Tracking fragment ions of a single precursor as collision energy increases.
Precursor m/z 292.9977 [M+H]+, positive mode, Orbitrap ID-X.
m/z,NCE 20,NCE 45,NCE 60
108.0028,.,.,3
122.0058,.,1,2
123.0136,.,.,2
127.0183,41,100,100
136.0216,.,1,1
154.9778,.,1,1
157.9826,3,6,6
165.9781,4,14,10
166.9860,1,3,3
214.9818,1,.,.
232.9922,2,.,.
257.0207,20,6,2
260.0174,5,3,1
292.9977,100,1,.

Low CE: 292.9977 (C13H10ClN2S2+) most intense. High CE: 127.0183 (C6H6ClN+) most intense.
- Which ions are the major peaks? 257.0207 C13H9N2S2+; 165.9781 C7H4NS2+; 127.0183 C6H6ClN+
- Which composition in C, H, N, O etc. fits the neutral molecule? C13H9ClN2S2
- Predicted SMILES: Nc1ccc(Sc2nc3ccccc3s2)c(Cl)c1
